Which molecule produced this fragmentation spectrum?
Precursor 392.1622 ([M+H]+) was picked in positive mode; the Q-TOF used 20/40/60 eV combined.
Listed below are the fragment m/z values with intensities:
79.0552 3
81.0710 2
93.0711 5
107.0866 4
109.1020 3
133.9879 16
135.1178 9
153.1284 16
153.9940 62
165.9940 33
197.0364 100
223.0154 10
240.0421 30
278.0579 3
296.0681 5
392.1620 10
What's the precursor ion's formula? C17H25F3N3O2S+. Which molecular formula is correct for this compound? C17H24F3N3O2S. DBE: 6. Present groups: urea, thiazole, trifluoromethyl. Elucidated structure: CN(Cc1nc(C(F)(F)F)cs1)C(=O)NC1CCOC2(CCCCC2)C1.
